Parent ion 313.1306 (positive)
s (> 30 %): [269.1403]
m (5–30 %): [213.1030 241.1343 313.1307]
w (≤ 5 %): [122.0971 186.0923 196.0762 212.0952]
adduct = [M+H]+
candidate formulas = C13H23ClF2N2S (-1.7 ppm), C8H18ClFN8O2 (+2.5 ppm), C16H16N4O3 (+3.5 ppm), C11H22FN2O5P (-5.5 ppm); 41 CHNOPSFCl formulas within 10 ppm
formula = C16H16N4O3
groups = carboxylic acid, benzene ring
smiles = CCn1nnc(C)c1C=C(CC(=O)O)c1nc2ccccc2o1
name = 3-(1,3-benzoxazol-2-yl)-4-(1-ethyl-4-methyl-1H-1,2,3-triazol-5-yl)but-3-enoic acid
instrument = Bruker timsTOF Pro 2
collision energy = 20 eV
ccs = 176.2
